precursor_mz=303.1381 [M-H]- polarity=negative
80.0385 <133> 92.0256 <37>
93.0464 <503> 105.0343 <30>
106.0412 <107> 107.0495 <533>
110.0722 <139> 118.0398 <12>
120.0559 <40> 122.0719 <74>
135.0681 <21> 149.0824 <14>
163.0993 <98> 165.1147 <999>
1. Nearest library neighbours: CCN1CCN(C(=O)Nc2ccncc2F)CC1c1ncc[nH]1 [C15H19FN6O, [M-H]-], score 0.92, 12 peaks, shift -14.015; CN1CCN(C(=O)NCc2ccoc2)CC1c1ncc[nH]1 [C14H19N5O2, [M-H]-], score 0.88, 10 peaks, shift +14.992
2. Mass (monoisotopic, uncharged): 304.1448
3. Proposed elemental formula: C14H17FN6O
4. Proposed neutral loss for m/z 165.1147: C6H3FN2O
5. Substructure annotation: tertiary amine, urea, pyridine, piperazine, imidazole, aryl fluoride
6. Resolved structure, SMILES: CN1CCN(C(=O)Nc2ccncc2F)CC1c1ncc[nH]1
7. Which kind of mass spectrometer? Bruker timsTOF Pro 2
8. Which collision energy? 60 eV
9. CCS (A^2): 166.2
